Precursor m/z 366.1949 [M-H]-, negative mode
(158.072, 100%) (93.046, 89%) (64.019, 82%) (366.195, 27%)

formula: C20H25N5O2
fragments: 158.072 C9H8N3-, 93.046 C5H5N2-, 64.019 C4H2N-
rdbe: 11
smiles: N1(C(=O)C2CC2)CCC(NC(=O)c2cnn(-c3ccncc3)c2C)C(C)C1
name: N-(1-cyclopropanecarbonyl-3-methylpiperidin-4-yl)-5-methyl-1-(pyridin-4-yl)-1H-pyrazole-4-carboxamide
instrument: Orbitrap ID-X
collision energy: NCE 30
